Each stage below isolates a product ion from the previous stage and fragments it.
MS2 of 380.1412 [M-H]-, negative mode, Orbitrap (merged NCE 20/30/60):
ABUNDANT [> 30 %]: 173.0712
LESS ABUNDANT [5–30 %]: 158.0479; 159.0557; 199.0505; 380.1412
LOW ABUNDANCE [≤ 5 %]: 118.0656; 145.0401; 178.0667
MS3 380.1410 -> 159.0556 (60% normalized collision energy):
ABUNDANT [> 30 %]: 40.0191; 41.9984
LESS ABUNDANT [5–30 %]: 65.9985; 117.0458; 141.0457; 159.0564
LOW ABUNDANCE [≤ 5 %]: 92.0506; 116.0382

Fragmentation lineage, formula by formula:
C21H19FN3O3- -(C12H12FNO2)-> C9H7N2O-
Molecular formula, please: C21H20FN3O3. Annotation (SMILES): c1ccc2c(=O)n(CC(=O)NC3CCc4cc(F)c(OC)cc43)c(C)nc2c1.
